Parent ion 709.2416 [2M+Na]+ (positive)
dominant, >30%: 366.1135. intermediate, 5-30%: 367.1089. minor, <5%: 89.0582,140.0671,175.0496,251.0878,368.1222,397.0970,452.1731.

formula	C17H15F2N5O
precursor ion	C34H30F4N10NaO2+
fragments	366.1135 C17H15F2N5NaO+
instrument	Bruker timsTOF Pro 2
collision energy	20/40/60 eV combined
